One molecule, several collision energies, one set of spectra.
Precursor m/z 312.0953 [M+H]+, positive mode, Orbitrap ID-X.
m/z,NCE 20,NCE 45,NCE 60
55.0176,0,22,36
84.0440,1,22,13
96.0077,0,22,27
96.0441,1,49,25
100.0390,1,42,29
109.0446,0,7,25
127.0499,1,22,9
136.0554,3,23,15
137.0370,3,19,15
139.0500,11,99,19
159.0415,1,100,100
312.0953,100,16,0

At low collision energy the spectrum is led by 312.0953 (C14H13F3N3O2+); at high energy, 159.0415 (C8H6F3+) takes over.
1. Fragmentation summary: 159.0415 C8H6F3+; 139.0500 C6H7N2O2+; 136.0554 C8H7FN+; 109.0446 C7H6F+
2. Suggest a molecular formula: C14H12F3N3O2
3. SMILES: n1cc(C(=O)NCc2ccccc2C(F)(F)F)cnc1OC
4. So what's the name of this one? 2-METHOXY-N-{[2-(TRIFLUOROMETHYL)PHENYL]METHYL}PYRIMIDINE-5-CARBOXAMIDE
